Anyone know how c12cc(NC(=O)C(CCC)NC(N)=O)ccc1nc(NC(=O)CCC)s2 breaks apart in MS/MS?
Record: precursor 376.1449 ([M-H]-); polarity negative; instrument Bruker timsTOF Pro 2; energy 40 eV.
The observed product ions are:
S [over 30%]: 263.098
M [5 to 30%]: 137.018 / 164.005 / 164.028 / 233.063 / 234.071 / 236.086 / 289.078 / 306.104 / 333.140
W [up to 5%]: 203.065 / 376.146
Collision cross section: 198.1
